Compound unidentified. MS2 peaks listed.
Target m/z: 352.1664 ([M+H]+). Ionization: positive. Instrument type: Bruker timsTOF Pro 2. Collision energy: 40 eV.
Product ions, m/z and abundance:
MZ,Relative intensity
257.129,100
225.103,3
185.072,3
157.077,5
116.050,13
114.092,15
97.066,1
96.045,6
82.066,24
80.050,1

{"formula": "C20H21N3O3", "smiles": "COC1CC(COc2cccnc2)N(C(=O)Cc2ccc(C#N)cc2)C1"}
